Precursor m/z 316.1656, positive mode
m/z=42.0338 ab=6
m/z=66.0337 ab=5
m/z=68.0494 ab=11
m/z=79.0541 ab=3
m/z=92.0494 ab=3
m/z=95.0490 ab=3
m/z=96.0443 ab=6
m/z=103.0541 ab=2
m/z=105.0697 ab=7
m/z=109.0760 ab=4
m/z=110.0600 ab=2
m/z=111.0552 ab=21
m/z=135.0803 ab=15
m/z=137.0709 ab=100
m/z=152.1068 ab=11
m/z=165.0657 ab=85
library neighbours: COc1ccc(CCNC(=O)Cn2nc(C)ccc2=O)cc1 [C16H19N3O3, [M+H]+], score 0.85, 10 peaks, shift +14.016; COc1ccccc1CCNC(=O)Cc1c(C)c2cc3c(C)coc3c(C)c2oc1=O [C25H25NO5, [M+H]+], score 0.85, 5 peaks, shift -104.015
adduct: [M+H]+
formula: C17H21N3O3
groups: amide; methoxy; benzene ring
smiles: COc1ccccc1CCNC(=O)C(C)n1nc(C)ccc1=O
instrument: Orbitrap ID-X, MSn scans merged into one pseudo-MS2
collision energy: NCE 15/20/40/60 merged
